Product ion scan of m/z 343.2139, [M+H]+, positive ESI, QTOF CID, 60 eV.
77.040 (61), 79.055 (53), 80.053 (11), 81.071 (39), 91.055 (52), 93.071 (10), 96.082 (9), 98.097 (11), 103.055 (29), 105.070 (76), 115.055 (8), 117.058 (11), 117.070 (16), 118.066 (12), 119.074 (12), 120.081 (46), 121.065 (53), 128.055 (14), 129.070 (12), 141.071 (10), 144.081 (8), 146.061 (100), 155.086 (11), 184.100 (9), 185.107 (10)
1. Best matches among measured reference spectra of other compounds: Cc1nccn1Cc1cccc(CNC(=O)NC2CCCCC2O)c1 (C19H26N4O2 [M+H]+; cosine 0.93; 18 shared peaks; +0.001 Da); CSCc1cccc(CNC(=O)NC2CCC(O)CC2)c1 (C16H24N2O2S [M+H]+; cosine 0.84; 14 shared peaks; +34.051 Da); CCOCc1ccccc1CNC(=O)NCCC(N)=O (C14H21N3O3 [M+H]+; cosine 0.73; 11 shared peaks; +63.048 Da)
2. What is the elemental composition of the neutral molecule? C19H26N4O2
3. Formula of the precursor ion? C19H27N4O2+
4. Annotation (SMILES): Cc1nccn1Cc1cccc(CNC(=O)NCC2CCCC2O)c1
